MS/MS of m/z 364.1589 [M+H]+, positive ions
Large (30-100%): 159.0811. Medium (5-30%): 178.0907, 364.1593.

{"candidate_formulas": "C19H25NO4S (+3.3 ppm), C11H21F4N5O4 (-3.7 ppm), C15H29Cl2F2NO2 (-7.5 ppm), C10H27Cl2N7O3 (-10.0 ppm); 71 CHNOPSFCl formulas within 10 ppm", "formula": "C19H25NO4S", "precursor_ion": "C19H26NO4S+", "fragments": "178.0907 C7H16NO2S+, 159.0811 C11H11O+", "rdbe": "8", "smiles": "CCCN(C(=O)Cc1coc2c(C)c(C)ccc12)C1CCS(=O)(=O)C1", "name": "2-(6,7-dimethyl-1-benzofuran-3-yl)-N-(1,1-dioxo-1lambda6-thiolan-3-yl)-N-propylacetamide", "instrument": "Bruker timsTOF Pro 2", "collision_energy": "20 eV", "ccs": "186.9"}
